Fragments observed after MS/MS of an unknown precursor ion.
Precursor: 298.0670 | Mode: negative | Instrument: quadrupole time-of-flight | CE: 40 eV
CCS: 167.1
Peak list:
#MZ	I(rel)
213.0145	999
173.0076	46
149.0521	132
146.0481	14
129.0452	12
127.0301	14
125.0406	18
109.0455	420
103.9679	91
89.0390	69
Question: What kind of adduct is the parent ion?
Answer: [M-H]-
Question: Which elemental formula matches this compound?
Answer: C12H14FN3O3S
Question: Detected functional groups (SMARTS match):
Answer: sulfonamide, benzene ring, aryl fluoride
Question: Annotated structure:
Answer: Cc1cccc(F)c1S(=O)(=O)Nc1nnc(C(C)C)o1
Question: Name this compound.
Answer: 2-fluoro-6-methyl-N-[5-(propan-2-yl)-1,3,4-oxadiazol-2-yl]benzene-1-sulfonamide
